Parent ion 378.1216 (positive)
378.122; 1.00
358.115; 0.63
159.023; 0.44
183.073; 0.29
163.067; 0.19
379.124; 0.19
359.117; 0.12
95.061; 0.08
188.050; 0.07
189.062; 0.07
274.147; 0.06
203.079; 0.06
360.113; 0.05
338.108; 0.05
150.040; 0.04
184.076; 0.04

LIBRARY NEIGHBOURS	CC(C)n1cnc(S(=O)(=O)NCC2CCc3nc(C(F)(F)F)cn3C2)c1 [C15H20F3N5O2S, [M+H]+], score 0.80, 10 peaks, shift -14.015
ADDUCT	[M+H]+
NEUTRAL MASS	377.1133
CANDIDATE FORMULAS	C18H20ClN3O4 (+0.2 ppm), C14H18F3N5O2S (+2.6 ppm), C18H21Cl2N5 (-8.2 ppm), C18H19NO8 (+8.6 ppm); 120 CHNOPSFCl formulas within 10 ppm
FORMULA	C14H18F3N5O2S
FRAGMENTS	358.115 C14H18F2N5O2S+; 183.073 C9H9F2N2+; 163.067 C9H8FN2+
NEUTRAL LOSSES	FH (hydrogen fluoride) to 358.115
SMILES	Cc1nc(S(=O)(=O)NCC2CCc3nc(C(F)(F)F)cn3C2)cn1C
INSTRUMENT	Bruker timsTOF Pro 2
COLLISION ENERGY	20/40/60 eV combined
CCS	179.7
